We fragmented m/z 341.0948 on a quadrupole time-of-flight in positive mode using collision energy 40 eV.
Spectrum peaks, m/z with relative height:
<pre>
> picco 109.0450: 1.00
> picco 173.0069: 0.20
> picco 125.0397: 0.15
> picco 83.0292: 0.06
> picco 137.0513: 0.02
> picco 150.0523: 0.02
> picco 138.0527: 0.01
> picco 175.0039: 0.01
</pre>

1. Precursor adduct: [M+H]+
2. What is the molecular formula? C13H16F4N2O2S
3. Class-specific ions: 109.0450 = fluorobenzyl
4. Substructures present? primary amine, sulfonamide, benzene ring, piperidine, trifluoromethyl, aryl fluoride
5. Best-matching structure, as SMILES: Cc1cccc(S(=O)(=O)N2CC(N)CCC2C(F)(F)F)c1F
